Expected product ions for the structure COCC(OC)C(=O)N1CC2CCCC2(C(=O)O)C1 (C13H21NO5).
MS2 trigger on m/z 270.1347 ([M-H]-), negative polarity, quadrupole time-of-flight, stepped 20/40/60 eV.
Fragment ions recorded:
132.067:8[C5H10NO3-] 154.087:17[C8H12NO2-] 194.119:18[C11H16NO2-] 226.145:77[C12H20NO3-] 238.108:19[C12H16NO4-] 270.135:100[C13H20NO5-]
